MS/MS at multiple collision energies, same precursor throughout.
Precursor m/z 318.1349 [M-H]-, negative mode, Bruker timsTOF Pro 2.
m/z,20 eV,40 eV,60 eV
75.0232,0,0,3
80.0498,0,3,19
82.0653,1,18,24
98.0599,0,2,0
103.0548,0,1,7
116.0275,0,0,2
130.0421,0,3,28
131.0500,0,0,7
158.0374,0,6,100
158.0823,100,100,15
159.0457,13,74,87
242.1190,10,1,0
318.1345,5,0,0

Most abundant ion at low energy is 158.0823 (C7H12NO3-); at high energy it is 158.0374 (C10H6O2-).
Empirical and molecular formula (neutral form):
C17H21NO5
Resolved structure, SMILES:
O=C(Cc1ccc2c(c1)CCO2)N1CCCC1(COC)C(=O)O
